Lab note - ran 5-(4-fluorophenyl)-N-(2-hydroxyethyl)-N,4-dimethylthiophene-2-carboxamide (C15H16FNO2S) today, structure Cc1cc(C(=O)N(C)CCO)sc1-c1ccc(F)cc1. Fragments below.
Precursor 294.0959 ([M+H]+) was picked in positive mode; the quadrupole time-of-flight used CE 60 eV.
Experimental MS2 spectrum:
strong (>30%): 147.0610 146.0534
medium (5-30%): 127.0547 145.0454 219.0284
weak (<5%): 121.0455 189.0173
Ion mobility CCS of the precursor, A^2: 168.8
